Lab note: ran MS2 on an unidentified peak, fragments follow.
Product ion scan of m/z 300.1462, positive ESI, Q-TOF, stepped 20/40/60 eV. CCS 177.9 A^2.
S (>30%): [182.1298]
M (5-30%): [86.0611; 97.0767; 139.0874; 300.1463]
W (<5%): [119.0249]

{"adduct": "[M+H]+", "formula": "C15H17N5O2", "smiles": "Cc1n[nH]c(C)c1C1COCCN1C(=O)c1ccc(C#N)[nH]1"}
